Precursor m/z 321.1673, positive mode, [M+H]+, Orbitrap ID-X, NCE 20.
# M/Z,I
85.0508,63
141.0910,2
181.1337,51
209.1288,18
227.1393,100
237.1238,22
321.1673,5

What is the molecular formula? C14H20N6O3. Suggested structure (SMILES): CCC1CCC2(CC1)NC(=O)N(CC(=O)Nc1ncn[nH]1)C2=O.
